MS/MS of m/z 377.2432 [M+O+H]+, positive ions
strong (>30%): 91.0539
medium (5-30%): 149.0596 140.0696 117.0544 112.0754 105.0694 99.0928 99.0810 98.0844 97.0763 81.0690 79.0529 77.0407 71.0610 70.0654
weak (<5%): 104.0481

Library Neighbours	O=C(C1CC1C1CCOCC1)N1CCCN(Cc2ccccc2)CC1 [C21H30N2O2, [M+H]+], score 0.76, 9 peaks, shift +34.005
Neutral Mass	360.2413
Formula	C21H32N2O3
Diagnostic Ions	91.0539 = benzyl/tropylium
Smiles	C1CCOC(COC(C)C(=O)N2CCCN(Cc3ccccc3)CC2)C1
Instrument	Bruker timsTOF Pro 2
Collision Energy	60 eV
Ccs	186.6
